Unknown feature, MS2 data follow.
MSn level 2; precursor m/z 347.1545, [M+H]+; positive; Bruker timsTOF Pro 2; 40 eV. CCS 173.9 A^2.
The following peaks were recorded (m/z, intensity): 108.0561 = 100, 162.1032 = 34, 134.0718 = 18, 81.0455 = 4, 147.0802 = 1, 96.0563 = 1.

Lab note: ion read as [M+H]+, so M = 347.1545 - 1.0073 = 346.1472 Da.
Within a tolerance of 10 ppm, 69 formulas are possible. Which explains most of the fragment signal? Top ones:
C10H22N10S2 +0.6 ppm, 100%
C15H16F2N8 +1.8 ppm, 100%
C17H22N4O2S +2.5 ppm, 100%
Same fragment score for C17H22N4O2S and C10H22N10S2; reported formula C17H22N4O2S (error +2.5 ppm, RDBE 9).
Proposed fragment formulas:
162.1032 C9H12N3+, loss of C8H11NO2S
134.0718 C7H8N3+, loss of C10H15NO2S
108.0561 C5H6N3+, loss of C12H17NO2S
81.0455 C4H5N2+, loss of C13H18N2O2S
Observed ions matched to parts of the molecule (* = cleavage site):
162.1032 *C1CCN(c2cccnn2)CC1
81.0455 *c1cccnn1
All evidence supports C17H22N4O2S with the connectivity CCS(=O)(=O)c1ccccc1NC1CCN(c2cccnn2)CC1.
